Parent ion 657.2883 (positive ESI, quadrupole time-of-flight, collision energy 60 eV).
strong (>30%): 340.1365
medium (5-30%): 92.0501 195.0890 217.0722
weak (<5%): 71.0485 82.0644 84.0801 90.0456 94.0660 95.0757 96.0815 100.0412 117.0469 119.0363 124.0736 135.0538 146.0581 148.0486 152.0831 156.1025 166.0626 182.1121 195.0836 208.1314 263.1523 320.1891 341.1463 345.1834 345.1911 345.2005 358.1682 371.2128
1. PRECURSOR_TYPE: [2M+Na]+
2. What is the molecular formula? C15H19N5O3
3. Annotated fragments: 217.0722 C10H9N4O2+, 195.0890 C11H12N2Na+, 100.0412 C4H6NO2+, 92.0501 C6H6N+, 71.0485 C4H7O+
4. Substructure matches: amide; methoxy; pyrrolidine
5. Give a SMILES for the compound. COC1CN(C(=O)c2noc3c2CCCC3)CC1c1c[nH]nn1
